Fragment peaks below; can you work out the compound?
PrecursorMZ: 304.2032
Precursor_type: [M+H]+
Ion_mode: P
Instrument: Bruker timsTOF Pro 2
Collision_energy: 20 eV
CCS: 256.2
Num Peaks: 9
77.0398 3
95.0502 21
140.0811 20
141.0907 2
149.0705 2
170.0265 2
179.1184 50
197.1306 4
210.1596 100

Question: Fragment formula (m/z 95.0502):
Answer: C6H7O+
Question: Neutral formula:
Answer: C17H25N3O2
Question: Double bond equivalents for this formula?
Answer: 7
Question: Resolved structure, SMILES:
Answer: CCC(CC)n1nc(C(=O)N(C)Cc2ccoc2C)cc1C
